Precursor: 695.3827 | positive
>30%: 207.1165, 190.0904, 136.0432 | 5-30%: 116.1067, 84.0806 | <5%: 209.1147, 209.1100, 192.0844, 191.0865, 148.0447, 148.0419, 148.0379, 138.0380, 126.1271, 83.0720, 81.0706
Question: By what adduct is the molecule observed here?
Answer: [2M+H]+
Question: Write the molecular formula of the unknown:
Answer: C15H29N3O4S
Question: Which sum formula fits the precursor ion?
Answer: C30H59N6O8S2+
Question: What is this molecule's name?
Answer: 1-(4-hydroxycyclohexyl)-3-[1-(propane-1-sulfonyl)piperidin-4-yl]urea
Question: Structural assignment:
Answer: C1CC(NC(=O)NC2CCC(O)CC2)CCN1S(=O)(=O)CCC
Question: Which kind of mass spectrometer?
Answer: Bruker timsTOF Pro 2
Question: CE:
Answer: 60 eV
Question: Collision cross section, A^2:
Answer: 270.8
